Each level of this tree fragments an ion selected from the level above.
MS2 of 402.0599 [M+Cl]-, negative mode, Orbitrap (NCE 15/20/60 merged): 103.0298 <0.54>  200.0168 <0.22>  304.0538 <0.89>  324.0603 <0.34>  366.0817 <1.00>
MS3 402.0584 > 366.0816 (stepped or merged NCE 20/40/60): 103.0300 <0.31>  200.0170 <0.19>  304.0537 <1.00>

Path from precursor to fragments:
C18H14ClFN5OS- -(ClH)-> C18H13FN5OS-
- State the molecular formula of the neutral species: C18H14FN5OS
- What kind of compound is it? Benzenoids > Benzene and substituted derivatives > Anilides
- So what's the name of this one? Atabecestat
- Propose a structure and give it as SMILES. C(=O)(Nc1ccc(F)c(C2(C)C=CSC(N)=N2)c1)c1ccc(C#N)cn1
